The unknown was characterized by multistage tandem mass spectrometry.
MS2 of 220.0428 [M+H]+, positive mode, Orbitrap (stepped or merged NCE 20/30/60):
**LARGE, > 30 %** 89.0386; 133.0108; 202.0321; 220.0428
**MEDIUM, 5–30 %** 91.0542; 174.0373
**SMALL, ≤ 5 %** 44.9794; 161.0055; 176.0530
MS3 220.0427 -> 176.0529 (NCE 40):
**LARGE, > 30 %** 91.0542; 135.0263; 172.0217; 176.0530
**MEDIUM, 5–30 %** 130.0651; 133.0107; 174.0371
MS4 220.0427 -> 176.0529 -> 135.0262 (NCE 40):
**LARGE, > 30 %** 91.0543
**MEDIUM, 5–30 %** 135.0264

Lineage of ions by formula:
C11H10NO2S+ -(CO2)-> C10H10NS+ -(C2H3N)-> C8H7S+
FORMULA: C11H9NO2S
SMILES: c1(C(=O)O)sc(C)nc1-c1ccccc1
